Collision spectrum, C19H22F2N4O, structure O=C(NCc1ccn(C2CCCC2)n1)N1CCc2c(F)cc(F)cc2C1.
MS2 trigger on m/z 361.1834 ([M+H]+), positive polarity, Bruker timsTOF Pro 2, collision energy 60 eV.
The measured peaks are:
Large (over 30%): [81.0452]
Medium (5 to 30%): [127.0358,133.0452,149.1079,153.0516,178.0464]
Small (up to 5%): [151.0356,170.0785]
Ion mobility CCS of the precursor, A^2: 187.1
